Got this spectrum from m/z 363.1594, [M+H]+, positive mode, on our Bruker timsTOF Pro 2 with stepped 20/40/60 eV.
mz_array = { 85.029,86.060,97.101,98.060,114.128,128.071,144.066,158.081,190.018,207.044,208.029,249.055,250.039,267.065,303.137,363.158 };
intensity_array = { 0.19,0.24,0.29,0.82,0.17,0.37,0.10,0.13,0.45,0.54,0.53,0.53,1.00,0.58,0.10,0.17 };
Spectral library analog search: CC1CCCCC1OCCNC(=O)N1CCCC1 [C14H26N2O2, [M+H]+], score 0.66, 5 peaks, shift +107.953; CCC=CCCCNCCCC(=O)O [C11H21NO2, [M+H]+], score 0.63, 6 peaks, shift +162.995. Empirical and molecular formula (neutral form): C15H26N2O6S. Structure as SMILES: N1(C(=O)CS(=O)(=O)NC2CCC(C)CC2)CCOC(CC(=O)O)C1.
